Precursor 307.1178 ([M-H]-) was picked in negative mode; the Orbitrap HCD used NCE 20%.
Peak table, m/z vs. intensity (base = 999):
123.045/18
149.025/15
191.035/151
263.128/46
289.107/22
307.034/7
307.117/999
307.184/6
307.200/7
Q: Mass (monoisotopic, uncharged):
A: 308.1260
Q: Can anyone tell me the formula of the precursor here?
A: C16H19O6-
Q: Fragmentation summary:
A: 263.128 C15H19O4-
Q: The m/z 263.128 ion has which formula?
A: C15H19O4-
Q: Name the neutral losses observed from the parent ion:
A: CO2 (carbon dioxide) to 263.128
Q: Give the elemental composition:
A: C16H20O6
Q: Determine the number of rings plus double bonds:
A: 7
Q: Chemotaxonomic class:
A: Macrolides and analogues
Q: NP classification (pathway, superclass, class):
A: Polyketides; Macrolides; Zearalenones
Q: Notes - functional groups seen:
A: lactone, ketone, phenol, alcohol, benzene ring
Q: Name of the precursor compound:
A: (3S,7S)-7-hydroxyresorcylide
Q: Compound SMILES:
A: CC1CCCC(O)CC(=O)Cc2cc(O)cc(O)c2C(=O)O1
